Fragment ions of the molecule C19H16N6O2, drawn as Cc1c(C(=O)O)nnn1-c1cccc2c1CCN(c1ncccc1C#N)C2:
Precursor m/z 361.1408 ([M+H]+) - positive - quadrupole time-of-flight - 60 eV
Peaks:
m/z                  RelativeIntensity
-----------------------------------------
184.076              11
168.079              10
167.073              12
156.081              23
155.072              22
154.065              40
144.081              100
143.073              76
142.065              13
130.066              17
129.069              19
128.060              35
127.055              13
117.059              15
115.054              21
103.055              13
CCS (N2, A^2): 188.3
